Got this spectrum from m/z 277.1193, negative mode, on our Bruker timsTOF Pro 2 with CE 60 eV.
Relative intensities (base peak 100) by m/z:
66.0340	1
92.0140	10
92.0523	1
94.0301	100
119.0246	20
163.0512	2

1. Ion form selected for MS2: [M-H]-
2. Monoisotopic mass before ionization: 278.1267
3. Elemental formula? C14H18N2O4
4. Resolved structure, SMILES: CCOC(=O)C1CCCN(C(=O)c2cccnc2O)C1
